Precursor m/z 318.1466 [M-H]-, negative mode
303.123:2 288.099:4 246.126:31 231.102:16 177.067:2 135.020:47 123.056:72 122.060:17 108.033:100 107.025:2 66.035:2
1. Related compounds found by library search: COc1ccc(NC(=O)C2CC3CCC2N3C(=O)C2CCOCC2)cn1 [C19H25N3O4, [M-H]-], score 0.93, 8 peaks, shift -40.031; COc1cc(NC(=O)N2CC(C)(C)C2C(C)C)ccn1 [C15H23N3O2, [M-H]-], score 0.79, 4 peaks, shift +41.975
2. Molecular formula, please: C16H21N3O4
3. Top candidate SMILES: COCC(=O)N1C2CCC1C(C(=O)Nc1ccc(OC)nc1)C2
4. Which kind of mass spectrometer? Bruker timsTOF Pro 2
5. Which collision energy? 40 eV
6. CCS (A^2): 178.1
